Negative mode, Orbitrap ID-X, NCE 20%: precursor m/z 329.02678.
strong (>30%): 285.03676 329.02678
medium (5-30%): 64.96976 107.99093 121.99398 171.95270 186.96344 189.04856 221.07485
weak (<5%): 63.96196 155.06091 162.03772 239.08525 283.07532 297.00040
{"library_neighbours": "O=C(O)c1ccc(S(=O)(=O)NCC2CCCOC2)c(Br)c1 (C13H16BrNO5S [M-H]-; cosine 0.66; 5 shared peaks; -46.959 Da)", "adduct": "[M-H]-", "neutral_mass": "330.0344", "candidate_formulas": "C12H14N2O5S2 (-1.1 ppm), C8H10F4N6S2 (-1.2 ppm), C11H9F2N4O4P (+3.4 ppm), C8H14ClF3O8 (+3.4 ppm), C12H18Cl2FO3P (-4.3 ppm); 54 CHNOPSFCl formulas within 5 ppm", "formula": "C12H14N2O5S2", "fragments": "285.03676 C11H13N2O3S2-, 171.95270 C5H2NO2S2-, 107.99093 C5H2NS-", "rdbe": "7", "smiles": "COC1(C(=O)O)CCN(S(=O)(=O)c2ccc(C#N)s2)CC1"}
